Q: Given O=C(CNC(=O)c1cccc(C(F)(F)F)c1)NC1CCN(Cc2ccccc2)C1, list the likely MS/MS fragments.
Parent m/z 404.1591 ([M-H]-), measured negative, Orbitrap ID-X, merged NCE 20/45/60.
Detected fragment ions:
strong (>30%): 404.1589 145.0263 258.1237
medium (5-30%): 162.0352 202.0475 228.0268 41.9980 230.1288 182.0413 184.0370
weak (<5%): 142.0291 189.0160
